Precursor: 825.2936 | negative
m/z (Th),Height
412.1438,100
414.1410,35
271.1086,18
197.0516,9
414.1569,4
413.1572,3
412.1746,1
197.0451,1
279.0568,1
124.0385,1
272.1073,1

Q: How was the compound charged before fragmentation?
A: [2M-H]-
Q: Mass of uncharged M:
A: 413.1506
Q: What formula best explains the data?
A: C22H24ClN3O3
Q: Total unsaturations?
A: 12
Q: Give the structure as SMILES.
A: C(=O)(CNC(=O)C1CC(=O)N(CCc2ccccc2)C1)Nc1cccc(Cl)c1C
Q: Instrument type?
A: Bruker timsTOF Pro 2
Q: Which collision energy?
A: 20/40/60 eV combined
Q: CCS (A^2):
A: 282.3
